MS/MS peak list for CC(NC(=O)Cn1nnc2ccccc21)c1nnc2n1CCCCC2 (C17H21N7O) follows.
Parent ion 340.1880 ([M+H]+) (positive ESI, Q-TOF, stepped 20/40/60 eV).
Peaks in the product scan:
# over 30%
151.111	164.119	340.189
# 5 to 30%
96.056	108.056	109.064	122.072	136.087	138.103	150.103	179.130	207.125	221.140	241.145	312.182
# up to 5%
97.063
